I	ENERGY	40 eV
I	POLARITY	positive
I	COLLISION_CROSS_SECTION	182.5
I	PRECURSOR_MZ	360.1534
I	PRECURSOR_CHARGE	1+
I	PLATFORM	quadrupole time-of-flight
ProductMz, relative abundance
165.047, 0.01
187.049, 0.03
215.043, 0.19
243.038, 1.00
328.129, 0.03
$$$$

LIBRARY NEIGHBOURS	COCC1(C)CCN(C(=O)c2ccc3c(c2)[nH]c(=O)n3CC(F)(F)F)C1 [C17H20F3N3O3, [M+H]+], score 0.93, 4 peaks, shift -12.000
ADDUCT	[M+H]+
CANDIDATE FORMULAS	C16H20F3N3O3 (+1.2 ppm), C10H25N5O7S (-3.7 ppm), C13H29NO6S2 (+6.9 ppm); 71 CHNOPSFCl formulas within 10 ppm
FORMULA	C16H20F3N3O3
RDBE	7
SMILES	COC(C)CN(CC)C(=O)c1ccc2c(c1)[nH]c(=O)n2CC(F)(F)F
